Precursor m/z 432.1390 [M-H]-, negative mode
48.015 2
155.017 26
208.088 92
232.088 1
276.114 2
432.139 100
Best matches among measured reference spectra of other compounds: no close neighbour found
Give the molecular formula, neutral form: C24H23N3O3S
Key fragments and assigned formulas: 208.088 C13H10N3-, 155.017 C7H7O2S-
Functional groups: amide, sulfone, benzene ring, imidazole
Propose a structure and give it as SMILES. Cc1ccc(S(=O)(=O)CCCC(=O)Nc2ccccc2-c2nc3ccccc3[nH]2)cc1
Instrument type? Orbitrap ID-X
Energy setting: 20% (normalized)
